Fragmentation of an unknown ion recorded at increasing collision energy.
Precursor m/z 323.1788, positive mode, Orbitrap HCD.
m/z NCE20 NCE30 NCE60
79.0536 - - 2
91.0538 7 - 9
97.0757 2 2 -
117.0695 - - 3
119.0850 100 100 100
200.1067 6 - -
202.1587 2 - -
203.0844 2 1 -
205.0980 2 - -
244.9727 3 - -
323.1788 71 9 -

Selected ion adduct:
[M+H]+
Molecular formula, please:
C17H26N2O2S
Please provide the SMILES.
Cc1ccc(C)c(CN2CCCC(NS(=O)(=O)C3CC3)C2)c1
Annotated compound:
N-{1-[(2,5-dimethylphenyl)methyl]piperidin-3-yl}cyclopropanesulfonamide
